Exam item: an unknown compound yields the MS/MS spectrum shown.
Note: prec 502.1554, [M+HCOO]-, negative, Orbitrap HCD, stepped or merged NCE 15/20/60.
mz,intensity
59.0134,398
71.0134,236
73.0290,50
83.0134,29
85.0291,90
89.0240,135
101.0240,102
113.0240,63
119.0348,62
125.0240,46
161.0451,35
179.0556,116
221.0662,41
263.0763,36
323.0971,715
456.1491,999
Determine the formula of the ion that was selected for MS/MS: C21H28NO13-
Give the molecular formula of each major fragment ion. 456.1491 C20H26NO11-; 323.0971 C12H19O10-; 89.0240 C3H5O3-; 71.0134 C3H3O2-; 59.0134 C2H3O2-
m/z 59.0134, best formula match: C2H3O2-
What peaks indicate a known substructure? 113.0240 = hexuronic-acid or hexose ring fragment, 59.0134 = acetate or sugar cross-ring ion
Identify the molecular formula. C20H27NO11
Rings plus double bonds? 8
Chemical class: Organic oxygen compounds > Organooxygen compounds > Carbohydrates and carbohydrate conjugates
Library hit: amygdalin
What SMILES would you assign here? N#CC(OC1OC(COC2OC(CO)C(O)C(O)C2O)C(O)C(O)C1O)c1ccccc1
Which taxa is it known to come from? Prunus armeniaca, Prunus persica and others
